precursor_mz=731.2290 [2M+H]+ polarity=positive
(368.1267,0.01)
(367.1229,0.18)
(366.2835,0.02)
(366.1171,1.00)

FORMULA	C16H14F3N5O2
PRECURSOR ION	C32H29F6N10O4+
FRAGMENTS	366.1171 C16H15F3N5O2+
INSTRUMENT	Bruker timsTOF Pro 2
COLLISION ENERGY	40 eV
CCS	239.7
